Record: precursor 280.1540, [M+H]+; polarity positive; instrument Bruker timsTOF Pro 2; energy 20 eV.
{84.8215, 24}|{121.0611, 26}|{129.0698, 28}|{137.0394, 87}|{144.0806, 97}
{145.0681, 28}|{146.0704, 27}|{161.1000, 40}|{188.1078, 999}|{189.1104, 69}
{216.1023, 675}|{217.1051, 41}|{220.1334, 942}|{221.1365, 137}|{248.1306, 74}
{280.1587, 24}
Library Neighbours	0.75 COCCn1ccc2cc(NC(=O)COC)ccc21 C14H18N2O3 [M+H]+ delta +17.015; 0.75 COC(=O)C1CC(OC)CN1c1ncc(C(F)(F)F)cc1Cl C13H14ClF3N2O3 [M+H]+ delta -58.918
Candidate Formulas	C13H23F2NOS (-0.4 ppm), C15H21NO4 (-1.2 ppm), C10H22ClN5O2 (+1.9 ppm), C16H17N5 (-6.0 ppm); 13 CHNOPSFCl formulas within 10 ppm
Formula	C15H21NO4
Fragments	248.1306 C14H18NO3+; 220.1334 C13H18NO2+; 216.1023 C13H14NO2+; 188.1078 C12H14NO+; 144.0806 C10H10N+
Smiles	c1(C2(C)CN(C(=O)C(OC)OC)CCO2)ccccc1
